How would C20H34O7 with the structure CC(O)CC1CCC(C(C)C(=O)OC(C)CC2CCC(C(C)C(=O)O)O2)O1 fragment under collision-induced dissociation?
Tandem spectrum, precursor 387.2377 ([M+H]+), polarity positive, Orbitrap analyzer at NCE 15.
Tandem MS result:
mz=111.0805; relInt=4; assignment=C7H11O+
mz=121.1012; relInt=4; assignment=C9H13+
mz=143.0705; relInt=21; assignment=C7H11O3+
mz=167.1070; relInt=38; assignment=C10H15O2+
mz=185.1176; relInt=100; assignment=C10H17O3+
mz=203.1281; relInt=62; assignment=C10H19O4+
mz=369.2275; relInt=6; assignment=C20H33O6+
mz=387.2383; relInt=9; assignment=C20H35O7+
